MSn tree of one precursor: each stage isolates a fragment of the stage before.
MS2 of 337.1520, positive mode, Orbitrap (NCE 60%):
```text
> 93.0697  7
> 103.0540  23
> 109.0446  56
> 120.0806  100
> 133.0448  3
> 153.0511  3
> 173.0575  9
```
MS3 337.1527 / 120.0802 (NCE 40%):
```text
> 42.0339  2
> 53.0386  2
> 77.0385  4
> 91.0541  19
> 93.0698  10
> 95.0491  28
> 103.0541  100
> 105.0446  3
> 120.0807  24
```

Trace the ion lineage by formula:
C18H20F3N2O+, minus C10H10F3NO gives C8H10N+
Q: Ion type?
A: [M+H]+
Q: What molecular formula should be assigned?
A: C18H19F3N2O
Q: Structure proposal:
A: NC(CNC(=O)CC(c1ccccc1)C(F)(F)F)c1ccccc1
